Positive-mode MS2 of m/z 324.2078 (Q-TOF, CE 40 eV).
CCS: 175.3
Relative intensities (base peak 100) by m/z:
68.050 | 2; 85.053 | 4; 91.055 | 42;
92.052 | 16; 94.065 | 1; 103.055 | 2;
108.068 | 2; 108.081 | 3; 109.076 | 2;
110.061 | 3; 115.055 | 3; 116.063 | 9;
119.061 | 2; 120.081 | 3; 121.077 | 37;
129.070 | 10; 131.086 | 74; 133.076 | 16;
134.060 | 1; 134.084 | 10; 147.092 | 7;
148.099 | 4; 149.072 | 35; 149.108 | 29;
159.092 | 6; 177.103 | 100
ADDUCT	[M+H]+
FORMULA	C20H25N3O
SMILES	C1COCCN1c1ncccc1CNC(c1ccccc1)C1CC1
